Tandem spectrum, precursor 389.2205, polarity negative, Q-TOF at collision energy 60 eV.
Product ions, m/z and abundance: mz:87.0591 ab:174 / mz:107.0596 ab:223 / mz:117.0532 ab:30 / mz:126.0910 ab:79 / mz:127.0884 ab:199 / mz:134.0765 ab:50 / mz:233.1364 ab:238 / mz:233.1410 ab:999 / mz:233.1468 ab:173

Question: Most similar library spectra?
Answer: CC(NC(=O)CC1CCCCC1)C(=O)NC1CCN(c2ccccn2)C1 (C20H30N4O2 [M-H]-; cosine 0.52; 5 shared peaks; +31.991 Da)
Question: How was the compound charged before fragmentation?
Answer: [M+HCOO]-
Question: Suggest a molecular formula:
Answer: C19H28N4O2
Question: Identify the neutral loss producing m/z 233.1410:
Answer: C8H12O3
Question: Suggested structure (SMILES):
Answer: CC(NC(=O)C1CCCCC1)C(=O)NC1CCN(c2ccccn2)C1
